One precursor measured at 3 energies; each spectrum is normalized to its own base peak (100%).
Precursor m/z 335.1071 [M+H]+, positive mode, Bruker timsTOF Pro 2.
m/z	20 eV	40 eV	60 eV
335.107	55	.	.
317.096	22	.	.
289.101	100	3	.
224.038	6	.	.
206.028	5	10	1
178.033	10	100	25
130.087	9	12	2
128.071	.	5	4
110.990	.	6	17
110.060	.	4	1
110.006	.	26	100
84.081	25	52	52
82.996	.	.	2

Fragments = 317.096 C16H17N2O3S+; 289.101 C15H17N2O2S+; 206.028 C10H8NO2S+; 178.033 C9H8NOS+; 130.087 C6H12NO2+; 84.081 C5H10N+
Formula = C16H18N2O4S
Smiles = C1CCC(C(=O)O)N(C(=O)Cc2nc(-c3cccs3)oc2C)C1
